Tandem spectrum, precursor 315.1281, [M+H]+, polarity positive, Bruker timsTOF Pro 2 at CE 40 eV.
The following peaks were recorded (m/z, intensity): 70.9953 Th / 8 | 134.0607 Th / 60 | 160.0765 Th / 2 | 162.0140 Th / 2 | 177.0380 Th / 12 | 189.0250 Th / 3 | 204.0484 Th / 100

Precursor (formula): C16H19N4OS+. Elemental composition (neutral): C16H18N4OS. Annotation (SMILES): COc1ccc(-c2nc(CNCCn3cccn3)cs2)cc1.
